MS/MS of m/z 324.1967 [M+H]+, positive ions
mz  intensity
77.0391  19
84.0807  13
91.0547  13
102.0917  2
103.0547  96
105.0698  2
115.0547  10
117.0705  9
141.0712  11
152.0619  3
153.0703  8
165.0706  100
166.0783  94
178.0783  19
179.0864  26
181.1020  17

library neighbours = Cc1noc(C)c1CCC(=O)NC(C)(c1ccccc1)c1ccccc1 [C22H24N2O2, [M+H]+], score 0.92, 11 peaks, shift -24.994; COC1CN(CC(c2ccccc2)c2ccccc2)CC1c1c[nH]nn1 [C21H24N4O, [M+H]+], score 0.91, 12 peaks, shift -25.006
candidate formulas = C15H31Cl2N3 (-0.2 ppm), C13H27ClFN5O (+1.9 ppm), C21H25NO2 (+2.8 ppm), C11H26FN7OS (-2.9 ppm); 21 CHNOPSFCl formulas within 10 ppm
formula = C21H25NO2
diagnostic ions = 91.0547 = benzyl/tropylium, 84.0807 = tetrahydropyridinium (piperidine type), 77.0391 = phenyl
rdbe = 10
groups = amide; alcohol; benzene ring; piperidine
name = 1-(4-hydroxypiperidin-1-yl)-3,4-diphenylbutan-1-one
smiles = c1ccccc1CC(CC(=O)N1CCC(O)CC1)c1ccccc1
instrument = Bruker timsTOF Pro 2
collision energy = 60 eV
ccs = 178.3
